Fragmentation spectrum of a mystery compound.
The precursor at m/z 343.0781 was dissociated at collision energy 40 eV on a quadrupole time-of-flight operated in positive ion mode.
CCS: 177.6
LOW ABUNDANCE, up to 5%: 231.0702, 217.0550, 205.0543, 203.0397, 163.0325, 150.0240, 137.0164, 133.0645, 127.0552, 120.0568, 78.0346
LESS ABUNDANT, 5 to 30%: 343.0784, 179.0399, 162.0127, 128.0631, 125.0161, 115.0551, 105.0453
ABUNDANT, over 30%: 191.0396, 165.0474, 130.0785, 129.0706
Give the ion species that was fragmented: [M+H]+
Formula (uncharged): C17H15ClN4S
Annotation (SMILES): Clc1cccc(C2CCCN2c2nnc(-c3ccccn3)s2)c1
